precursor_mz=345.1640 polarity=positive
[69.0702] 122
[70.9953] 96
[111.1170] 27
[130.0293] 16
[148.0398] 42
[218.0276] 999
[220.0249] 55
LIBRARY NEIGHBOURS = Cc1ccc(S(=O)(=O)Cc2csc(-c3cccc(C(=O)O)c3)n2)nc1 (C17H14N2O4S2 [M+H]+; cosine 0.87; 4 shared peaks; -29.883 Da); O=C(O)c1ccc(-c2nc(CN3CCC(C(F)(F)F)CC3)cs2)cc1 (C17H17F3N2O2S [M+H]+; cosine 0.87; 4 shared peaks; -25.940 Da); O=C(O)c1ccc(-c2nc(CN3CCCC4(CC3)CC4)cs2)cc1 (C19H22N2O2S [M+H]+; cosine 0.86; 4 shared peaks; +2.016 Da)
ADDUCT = [M+H]+
FORMULA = C19H24N2O2S
PRECURSOR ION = C19H25N2O2S+
GROUPS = carboxylic acid, secondary amine, benzene ring, thiazole
SMILES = CC1(C)CCCCC1NCc1csc(-c2cccc(C(=O)O)c2)n1
INSTRUMENT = Bruker timsTOF Pro 2
COLLISION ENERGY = 40 eV
CCS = 186.2
